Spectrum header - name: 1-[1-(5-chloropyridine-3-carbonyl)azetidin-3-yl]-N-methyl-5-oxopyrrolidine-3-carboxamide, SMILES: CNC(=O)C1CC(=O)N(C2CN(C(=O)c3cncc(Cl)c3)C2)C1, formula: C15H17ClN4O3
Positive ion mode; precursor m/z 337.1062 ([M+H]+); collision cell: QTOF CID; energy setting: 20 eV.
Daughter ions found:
strong (>30%): 337.107 181.098 199.108 195.032 155.082 169.097
medium (5-30%): 143.082 126.055 139.990 180.113 169.017 114.055
